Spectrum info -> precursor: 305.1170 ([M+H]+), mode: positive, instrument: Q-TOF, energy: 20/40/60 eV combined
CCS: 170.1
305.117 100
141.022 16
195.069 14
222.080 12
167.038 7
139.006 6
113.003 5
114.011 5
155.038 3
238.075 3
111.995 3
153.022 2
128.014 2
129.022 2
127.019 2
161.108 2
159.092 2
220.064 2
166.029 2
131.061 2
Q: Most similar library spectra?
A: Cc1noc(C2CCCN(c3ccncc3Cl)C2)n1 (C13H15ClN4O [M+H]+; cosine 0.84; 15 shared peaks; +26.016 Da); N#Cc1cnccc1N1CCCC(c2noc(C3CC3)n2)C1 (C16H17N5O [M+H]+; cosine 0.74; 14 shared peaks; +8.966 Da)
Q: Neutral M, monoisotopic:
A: 304.1091
Q: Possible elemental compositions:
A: C12H18ClFN4O2 (-1.7 ppm), C15H17ClN4O (+2.1 ppm), C9H21FN2O6S (-2.3 ppm), C11H22ClFO6 (+2.7 ppm); 53 CHNOPSFCl formulas within 10 ppm
Q: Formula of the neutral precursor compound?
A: C15H17ClN4O
Q: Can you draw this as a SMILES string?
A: Clc1cnccc1N1CCCC(c2noc(C3CC3)n2)C1
